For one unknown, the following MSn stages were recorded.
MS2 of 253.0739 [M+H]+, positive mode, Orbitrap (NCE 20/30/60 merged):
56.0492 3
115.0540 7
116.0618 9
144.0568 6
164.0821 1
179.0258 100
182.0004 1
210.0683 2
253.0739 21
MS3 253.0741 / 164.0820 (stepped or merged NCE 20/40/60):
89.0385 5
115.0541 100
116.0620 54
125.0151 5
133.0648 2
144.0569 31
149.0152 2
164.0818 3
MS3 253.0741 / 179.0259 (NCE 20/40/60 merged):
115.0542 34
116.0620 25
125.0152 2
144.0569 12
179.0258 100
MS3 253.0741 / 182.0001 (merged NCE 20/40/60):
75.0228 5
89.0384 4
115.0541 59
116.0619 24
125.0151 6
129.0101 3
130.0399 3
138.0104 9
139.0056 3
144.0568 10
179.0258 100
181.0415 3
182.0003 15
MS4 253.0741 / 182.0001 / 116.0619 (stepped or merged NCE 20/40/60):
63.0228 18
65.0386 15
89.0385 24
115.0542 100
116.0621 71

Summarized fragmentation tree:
C12H14ClN2O2+, minus C2H6N2O gives C10H8ClO+
C12H14ClN2O2+, minus C4H9N gives C8H5ClNO2+
From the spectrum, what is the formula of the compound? C12H13ClN2O2. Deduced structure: CN1C(=O)NC2CC1(C)Oc1ccc(Cl)cc12. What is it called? 4-chloro-9,10-dimethyl-8-oxa-10,12-diazatricyclo[7.3.1.0,2,7]trideca-2,4,6-trien-11-one.
